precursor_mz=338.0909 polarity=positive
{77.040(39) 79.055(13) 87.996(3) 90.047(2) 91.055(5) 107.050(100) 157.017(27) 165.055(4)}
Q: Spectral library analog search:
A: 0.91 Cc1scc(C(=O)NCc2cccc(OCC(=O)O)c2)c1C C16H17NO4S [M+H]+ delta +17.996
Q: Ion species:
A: [M+H]+
Q: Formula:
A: C15H16ClN3O4
Q: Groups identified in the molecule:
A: carboxylic acid; amide; benzene ring; pyrazole; aryl chloride
Q: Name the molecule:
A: 2-(3-{[(4-chloro-1,5-dimethyl-1H-pyrazol-3-yl)formamido]methyl}phenoxy)acetic acid
Q: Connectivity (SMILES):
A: Cc1c(Cl)c(C(=O)NCc2cccc(OCC(=O)O)c2)nn1C
Q: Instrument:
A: Bruker timsTOF Pro 2
Q: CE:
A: 60 eV
Q: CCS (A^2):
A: 177.6
